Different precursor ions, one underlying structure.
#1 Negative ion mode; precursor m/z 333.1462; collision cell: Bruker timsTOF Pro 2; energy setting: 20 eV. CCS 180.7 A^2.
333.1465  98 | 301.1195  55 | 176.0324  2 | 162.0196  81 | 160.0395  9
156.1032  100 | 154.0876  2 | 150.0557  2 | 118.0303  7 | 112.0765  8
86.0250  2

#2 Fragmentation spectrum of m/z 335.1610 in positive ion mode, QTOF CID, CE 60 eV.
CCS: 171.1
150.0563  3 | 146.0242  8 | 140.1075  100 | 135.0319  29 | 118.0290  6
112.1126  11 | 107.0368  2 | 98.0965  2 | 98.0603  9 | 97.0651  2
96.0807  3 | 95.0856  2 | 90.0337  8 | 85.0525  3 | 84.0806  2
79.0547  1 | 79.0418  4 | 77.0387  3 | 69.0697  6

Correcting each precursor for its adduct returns 334.1535 from 333.1462 as [M-H]-, 334.1537 from 335.1610 as [M+H]+.
State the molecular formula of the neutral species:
C17H22N2O5
Note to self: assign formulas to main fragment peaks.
from the [M-H]- precursor, 301.1195 C16H17N2O4-; 162.0196 C8H4NO3-; 160.0395 C9H6NO2-; 156.1032 C8H14NO2-; 112.0765 C6H10NO-
Best-matching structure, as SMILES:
COC(=O)Nc1cccc(C(=O)OCCN2CCCCCC2=O)c1
